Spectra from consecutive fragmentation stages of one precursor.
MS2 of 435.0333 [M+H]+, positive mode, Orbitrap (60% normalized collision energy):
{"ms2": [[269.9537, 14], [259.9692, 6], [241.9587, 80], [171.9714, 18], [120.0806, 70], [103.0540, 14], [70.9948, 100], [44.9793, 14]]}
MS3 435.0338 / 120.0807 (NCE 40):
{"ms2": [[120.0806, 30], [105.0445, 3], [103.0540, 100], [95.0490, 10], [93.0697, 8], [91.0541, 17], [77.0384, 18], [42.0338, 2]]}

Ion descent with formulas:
C20H17Cl2N2O3S+, minus C12H7Cl2NO3S gives C8H10N+
FORMULA	C20H16Cl2N2O3S
SMILES	O=C(Cc1csc(-c2c(Cl)cccc2Cl)n1)NC(Cc1ccccc1)C(=O)O
